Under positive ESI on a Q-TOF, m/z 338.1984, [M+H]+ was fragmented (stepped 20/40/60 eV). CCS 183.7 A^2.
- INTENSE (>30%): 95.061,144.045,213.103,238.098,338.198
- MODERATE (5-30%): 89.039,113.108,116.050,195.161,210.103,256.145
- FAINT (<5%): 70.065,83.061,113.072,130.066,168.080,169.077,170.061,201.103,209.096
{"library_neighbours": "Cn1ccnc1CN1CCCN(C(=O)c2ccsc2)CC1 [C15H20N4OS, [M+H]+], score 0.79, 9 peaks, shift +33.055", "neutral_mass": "337.1903", "candidate_formulas": "C19H23N5O (+2.6 ppm), C11H27N7O3S (+4.5 ppm), C16H27N5OS (-7.4 ppm); 22 CHNOPSFCl formulas within 10 ppm", "formula": "C19H23N5O", "fragments": "256.145 C15H18N3O+; 213.103 C13H13N2O+; 144.045 C9H6NO+; 113.108 C6H13N2+; 95.061 C5H7N2+", "smiles": "Cn1ccnc1CN1CCCN(C(=O)c2cc3ccccc3[nH]2)CC1"}
